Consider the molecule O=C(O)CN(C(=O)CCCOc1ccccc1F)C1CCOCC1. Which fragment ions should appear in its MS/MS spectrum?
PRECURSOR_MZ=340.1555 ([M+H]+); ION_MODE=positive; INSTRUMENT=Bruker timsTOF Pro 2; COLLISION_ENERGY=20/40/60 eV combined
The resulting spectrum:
ions <- data.frame(mz = c(98.0605, 125.0400, 144.0658, 160.0970, 181.0660, 183.1132, 228.1231, 295.1459),
  intensity = c(189, 172, 129, 972, 999, 230, 200, 195),
  label = c("C5H8NO+", "C7H6FO+", "C6H10NO3+", "C7H14NO3+", "C10H10FO2+", NA, "C11H18NO4+", NA))
